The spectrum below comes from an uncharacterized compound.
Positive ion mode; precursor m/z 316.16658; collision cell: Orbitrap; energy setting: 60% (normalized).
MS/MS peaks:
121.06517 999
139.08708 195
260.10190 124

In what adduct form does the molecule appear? [M+H]+. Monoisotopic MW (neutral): 315.1583. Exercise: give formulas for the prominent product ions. 139.08708 C7H11N2O+; 121.06517 C8H9O+. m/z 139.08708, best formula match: C7H11N2O+. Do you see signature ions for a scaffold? 121.06517 = methoxybenzyl. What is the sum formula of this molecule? C17H21N3O3. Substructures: amide, methoxy, benzene ring, pyrimidine. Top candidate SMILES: COc1ccc(CNC(=O)Cn2cnc(C(C)C)cc2=O)cc1.
